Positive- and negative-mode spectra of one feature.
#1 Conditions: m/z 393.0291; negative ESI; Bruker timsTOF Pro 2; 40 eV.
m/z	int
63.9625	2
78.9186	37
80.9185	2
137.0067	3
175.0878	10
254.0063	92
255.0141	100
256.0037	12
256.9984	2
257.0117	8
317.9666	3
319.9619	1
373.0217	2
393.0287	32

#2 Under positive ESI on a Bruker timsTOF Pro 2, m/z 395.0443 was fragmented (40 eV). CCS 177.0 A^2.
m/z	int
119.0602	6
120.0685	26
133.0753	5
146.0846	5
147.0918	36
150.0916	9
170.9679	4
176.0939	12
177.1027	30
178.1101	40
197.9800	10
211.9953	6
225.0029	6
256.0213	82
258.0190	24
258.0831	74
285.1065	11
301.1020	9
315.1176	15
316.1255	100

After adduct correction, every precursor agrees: 394.0364 from 393.0291 as [M-H]-; 394.0370 from 395.0443 as [M+H]+.
Formula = C14H20BrFN2O3S
Fragments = from the [M-H]- precursor, 255.0141 C10H12BrN2O-, 175.0878 C10H11N2O-, 78.9186 Br-
Smiles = S(=O)(=O)(CCCCF)Nc1cc(N2CCOCC2)ccc1Br
Name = N-[2-bromo-5-(morpholin-4-yl)phenyl]-4-fluorobutane-1-sulfonamide
